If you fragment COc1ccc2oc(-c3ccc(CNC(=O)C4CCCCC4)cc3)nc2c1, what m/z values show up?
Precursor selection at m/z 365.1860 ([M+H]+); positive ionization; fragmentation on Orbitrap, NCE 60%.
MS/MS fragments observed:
238.086(100%),223.063(26%),195.068(9%),83.085(3%),239.093(3%),55.054(2%)
